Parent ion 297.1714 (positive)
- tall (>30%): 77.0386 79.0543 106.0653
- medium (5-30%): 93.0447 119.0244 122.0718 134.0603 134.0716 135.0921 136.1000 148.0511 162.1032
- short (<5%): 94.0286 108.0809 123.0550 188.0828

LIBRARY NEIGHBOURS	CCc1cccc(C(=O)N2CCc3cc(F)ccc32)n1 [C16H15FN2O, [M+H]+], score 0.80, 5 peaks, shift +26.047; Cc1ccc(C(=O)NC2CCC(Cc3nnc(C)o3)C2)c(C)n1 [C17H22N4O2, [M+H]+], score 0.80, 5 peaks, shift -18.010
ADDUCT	[M+H]+
CANDIDATE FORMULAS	C17H20N4O (+1.4 ppm), C11H25ClN4O3 (+8.8 ppm), C14H24N4OS (-10.0 ppm); 20 CHNOPSFCl formulas within 10 ppm
FORMULA	C17H20N4O
FRAGMENTS	148.0511 C7H6N3O+; 136.1000 C8H12N2+; 134.0603 C8H8NO+; 106.0653 C7H8N+; 77.0386 C6H5+
SMILES	Cc1ccc(C(=O)Nc2ccc(N3CCCC3)nc2)c(C)n1
INSTRUMENT	Bruker timsTOF Pro 2
COLLISION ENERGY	60 eV
CCS	179.7
